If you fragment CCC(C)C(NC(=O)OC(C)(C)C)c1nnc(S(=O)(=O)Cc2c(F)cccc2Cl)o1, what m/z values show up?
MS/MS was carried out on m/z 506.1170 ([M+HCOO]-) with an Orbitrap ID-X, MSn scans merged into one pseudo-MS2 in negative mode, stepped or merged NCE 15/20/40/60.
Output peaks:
MAJOR (over 30%): 41.9982 254.1495 | MODERATE (5 to 30%): 137.0713 180.0770 460.1089 | MINOR (up to 5%): 41.0142 109.0766 154.0978
